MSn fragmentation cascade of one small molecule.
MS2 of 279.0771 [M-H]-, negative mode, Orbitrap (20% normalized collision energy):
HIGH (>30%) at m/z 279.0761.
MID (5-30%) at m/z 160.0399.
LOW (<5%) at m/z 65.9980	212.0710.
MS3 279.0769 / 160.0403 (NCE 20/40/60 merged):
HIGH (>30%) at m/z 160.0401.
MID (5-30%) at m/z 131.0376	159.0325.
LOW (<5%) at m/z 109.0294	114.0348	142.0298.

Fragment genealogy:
C16H11N2O3-, minus C7H5NO gives C9H6NO2-
Question: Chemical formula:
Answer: C16H12N2O3
Question: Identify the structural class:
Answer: Cinnamic acids and derivatives / Hydroxycinnamic acids and derivatives
Question: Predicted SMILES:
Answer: N(C(=O)C(C#N)=Cc1ccc(O)c(O)c1)c1ccccc1
